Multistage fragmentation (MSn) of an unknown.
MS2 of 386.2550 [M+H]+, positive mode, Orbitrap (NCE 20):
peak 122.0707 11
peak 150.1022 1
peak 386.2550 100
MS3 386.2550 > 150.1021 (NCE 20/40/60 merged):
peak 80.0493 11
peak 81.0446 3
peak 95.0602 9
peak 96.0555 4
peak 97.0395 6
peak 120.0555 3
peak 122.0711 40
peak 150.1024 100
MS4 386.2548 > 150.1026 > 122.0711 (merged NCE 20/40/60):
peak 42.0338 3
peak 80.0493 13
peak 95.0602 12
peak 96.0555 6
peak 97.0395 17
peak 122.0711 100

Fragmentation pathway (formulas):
C21H32N5O2+ -(C13H20N2O2)-> C8H12N3+ -(C2H4)-> C6H8N3+
FORMULA	C21H31N5O2
NAME	buspirone
SMILES	O=C1CC2(CCCC2)CC(=O)N1CCCCN1CCN(c2ncccn2)CC1
